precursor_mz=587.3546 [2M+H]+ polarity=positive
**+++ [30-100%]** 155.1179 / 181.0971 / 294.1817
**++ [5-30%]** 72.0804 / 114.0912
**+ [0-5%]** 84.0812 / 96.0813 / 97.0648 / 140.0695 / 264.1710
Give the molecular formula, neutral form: C15H23N3O3
Best-matching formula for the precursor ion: C30H47N6O6+
Assign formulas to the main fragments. 294.1817 C15H24N3O3+; 181.0971 C9H13N2O2+; 155.1179 C8H15N2O+
What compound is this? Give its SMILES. C=CC1OCCC1NC(=O)NCC1CC(=O)N(C2CC2)C1
MS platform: Bruker timsTOF Pro 2
CE: 40 eV
CCS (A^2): 229.5
